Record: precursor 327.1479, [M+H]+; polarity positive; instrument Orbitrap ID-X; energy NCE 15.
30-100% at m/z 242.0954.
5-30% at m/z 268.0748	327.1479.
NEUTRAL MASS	326.1413
FORMULA	C14H22N4O3S
RDBE	6
GROUPS	sulfonamide, urea, pyridine, piperidine
SMILES	CC(C)NC(=O)NS(=O)(=O)c1cnccc1N1CCCCC1
